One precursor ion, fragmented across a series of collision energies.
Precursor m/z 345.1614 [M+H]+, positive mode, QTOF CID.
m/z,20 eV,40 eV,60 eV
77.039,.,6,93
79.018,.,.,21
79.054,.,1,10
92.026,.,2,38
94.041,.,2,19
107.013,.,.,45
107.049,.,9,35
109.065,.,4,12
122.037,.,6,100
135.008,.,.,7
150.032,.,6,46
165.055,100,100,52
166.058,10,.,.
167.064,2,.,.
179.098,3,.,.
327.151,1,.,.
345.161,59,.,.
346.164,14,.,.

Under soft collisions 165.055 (C9H9O3+) leads; under hard collisions 122.037 (C7H6O2+) leads.
Major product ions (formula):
165.055 C9H9O3+, 122.037 C7H6O2+, 109.065 C7H9O+, 107.049 C7H7O+, 94.041 C6H6O+, 92.026 C6H4O+, 77.039 C6H5+
Candidate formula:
C19H21FN2O3
Annotated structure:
COc1ccc(OC)c(C(=O)Nc2c(F)cccc2N2CCCC2)c1
